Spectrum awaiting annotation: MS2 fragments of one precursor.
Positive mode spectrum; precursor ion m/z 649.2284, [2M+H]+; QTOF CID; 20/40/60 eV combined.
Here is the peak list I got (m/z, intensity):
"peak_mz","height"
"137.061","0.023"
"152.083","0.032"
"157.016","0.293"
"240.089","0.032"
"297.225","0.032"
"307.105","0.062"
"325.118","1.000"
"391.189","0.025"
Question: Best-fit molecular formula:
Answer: C13H17ClN6O2
Question: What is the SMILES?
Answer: Cc1c(Cl)c(C(=O)N2CCCCC2c2nc(=O)[nH][nH]2)nn1C
